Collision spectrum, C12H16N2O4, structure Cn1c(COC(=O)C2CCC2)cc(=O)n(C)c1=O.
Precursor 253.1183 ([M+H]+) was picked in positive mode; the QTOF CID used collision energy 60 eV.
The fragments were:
83.013	124	C4H3O2+
84.046	166
96.045	155
97.052	96
125.071	999	C6H9N2O+
138.042	208	C6H6N2O2+
154.074	125	C7H10N2O2+
171.077	538	C7H11N2O3+
